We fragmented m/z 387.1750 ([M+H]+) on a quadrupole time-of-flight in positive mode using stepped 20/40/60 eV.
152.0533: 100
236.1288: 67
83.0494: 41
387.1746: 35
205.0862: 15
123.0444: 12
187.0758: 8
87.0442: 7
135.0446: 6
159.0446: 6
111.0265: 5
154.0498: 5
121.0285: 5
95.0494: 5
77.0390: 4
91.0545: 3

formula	C21H26N2O3S
precursor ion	C21H27N2O3S+
fragments	236.1288 C13H18NO3+; 205.0862 C12H13O3+; 187.0758 C12H11O2+; 152.0533 C8H10NS+; 135.0446 C8H7O2+; 123.0444 C7H7O2+; 87.0442 C4H7O2+; 83.0494 C5H7O+
diagnostic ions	77.0390 = phenyl
groups	amide, benzene ring, thiazole
smiles	c1ccc(OCC2CCCO2)c(C(=O)N(C)Cc2nc3c(s2)CCCC3)c1
name	N-methyl-2-[(oxolan-2-yl)methoxy]-N-[(4,5,6,7-tetrahydro-1,3-benzothiazol-2-yl)methyl]benzamide
